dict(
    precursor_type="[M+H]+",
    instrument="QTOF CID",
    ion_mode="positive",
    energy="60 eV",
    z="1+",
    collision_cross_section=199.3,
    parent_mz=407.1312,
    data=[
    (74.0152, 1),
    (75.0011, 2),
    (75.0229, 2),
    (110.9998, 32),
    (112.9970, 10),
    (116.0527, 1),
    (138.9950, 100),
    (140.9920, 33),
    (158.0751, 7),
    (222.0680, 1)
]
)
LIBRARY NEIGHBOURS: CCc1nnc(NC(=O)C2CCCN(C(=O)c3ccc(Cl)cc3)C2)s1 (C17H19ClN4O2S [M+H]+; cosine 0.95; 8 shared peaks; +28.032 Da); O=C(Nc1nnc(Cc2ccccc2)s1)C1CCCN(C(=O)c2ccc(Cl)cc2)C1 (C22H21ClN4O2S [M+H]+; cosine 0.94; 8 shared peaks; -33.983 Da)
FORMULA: C19H23ClN4O2S
RDBE: 10
NAME: 1-(4-chlorobenzoyl)-N-[5-(2-methylpropyl)-1,3,4-thiadiazol-2-yl]piperidine-3-carboxamide
SMILES: c1cc(C(=O)N2CCCC(C(=O)Nc3nnc(CC(C)C)s3)C2)ccc1Cl
